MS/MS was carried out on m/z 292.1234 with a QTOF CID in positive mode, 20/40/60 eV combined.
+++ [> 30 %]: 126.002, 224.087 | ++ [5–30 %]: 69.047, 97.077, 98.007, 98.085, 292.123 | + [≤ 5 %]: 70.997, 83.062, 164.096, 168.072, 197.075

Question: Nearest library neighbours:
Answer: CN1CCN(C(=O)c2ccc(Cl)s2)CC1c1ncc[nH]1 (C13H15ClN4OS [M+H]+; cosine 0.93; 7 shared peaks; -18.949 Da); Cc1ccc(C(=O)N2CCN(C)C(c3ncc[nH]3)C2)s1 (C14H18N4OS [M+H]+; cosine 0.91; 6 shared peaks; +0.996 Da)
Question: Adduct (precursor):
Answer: [M+H]+
Question: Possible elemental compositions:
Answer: C10H18FN5O2S (-1.4 ppm), C7H16F3N5O4 (+2.4 ppm), C13H17N5OS (+2.6 ppm), C7H20Cl2FN7 (+6.9 ppm), C10H21N5OS2 (-9.0 ppm); 26 CHNOPSFCl formulas within 10 ppm
Question: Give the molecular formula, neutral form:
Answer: C13H17N5OS
Question: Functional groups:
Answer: amide; tertiary amine; piperazine; imidazole; thiazole
Question: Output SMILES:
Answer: c1(C)ncsc1C(=O)N1CCN(C)C(c2ncc[nH]2)C1
Question: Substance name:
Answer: 2-(1H-imidazol-2-yl)-1-methyl-4-(4-methyl-1,3-thiazole-5-carbonyl)piperazine
